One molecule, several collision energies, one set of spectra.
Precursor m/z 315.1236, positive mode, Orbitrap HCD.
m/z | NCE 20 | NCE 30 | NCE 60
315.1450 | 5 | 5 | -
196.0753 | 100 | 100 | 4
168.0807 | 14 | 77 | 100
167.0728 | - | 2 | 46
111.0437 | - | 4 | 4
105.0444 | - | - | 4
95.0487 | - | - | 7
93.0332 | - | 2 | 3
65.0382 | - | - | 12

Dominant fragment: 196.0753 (C13H10NO+) at low energy, 168.0807 (C12H10N+) at high energy.
Question: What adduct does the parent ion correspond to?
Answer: [M+H]+
Question: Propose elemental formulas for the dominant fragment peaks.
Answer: 196.0753 C13H10NO+; 168.0807 C12H10N+; 167.0728 C12H9N+
Question: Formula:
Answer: C19H14N4O
Question: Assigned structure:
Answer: O=C(N(c1ccccc1)c1ccccc1)n1nnc2ccccc21
